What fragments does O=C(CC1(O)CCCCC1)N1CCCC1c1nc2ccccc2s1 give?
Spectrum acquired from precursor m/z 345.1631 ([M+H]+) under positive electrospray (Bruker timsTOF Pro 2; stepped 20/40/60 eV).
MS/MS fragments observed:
above 30% of base peak: 136.022 / 327.153 | 5-30%: 95.086 / 123.081 / 173.030 / 188.054 / 205.080 | below 5%: 345.164
Collision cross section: 179.3
